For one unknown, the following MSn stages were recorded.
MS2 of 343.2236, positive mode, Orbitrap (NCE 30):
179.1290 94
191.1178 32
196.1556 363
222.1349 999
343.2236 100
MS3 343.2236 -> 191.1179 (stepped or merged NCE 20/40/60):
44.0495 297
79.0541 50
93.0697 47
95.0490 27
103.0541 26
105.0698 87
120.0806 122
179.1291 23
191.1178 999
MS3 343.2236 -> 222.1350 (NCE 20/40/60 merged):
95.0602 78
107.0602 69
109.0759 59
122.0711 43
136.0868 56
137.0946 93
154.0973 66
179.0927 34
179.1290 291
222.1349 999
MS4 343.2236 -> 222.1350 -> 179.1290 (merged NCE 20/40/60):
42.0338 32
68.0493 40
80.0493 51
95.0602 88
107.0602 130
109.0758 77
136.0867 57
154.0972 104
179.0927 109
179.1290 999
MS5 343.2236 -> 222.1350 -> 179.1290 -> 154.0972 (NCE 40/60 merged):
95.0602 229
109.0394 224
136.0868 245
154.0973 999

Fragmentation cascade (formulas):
C18H27N6O+ -(C7H12N4)-> C11H15N2O+
C18H27N6O+ -(C8H11N)-> C10H16N5O+ -(CHNO)-> C9H15N4+
1. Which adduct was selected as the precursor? [M+H]+
2. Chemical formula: C18H26N6O
3. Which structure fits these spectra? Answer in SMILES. Cc1cc(N(C)C)nc(NCCNC(=O)Nc2ccc(C)c(C)c2)n1
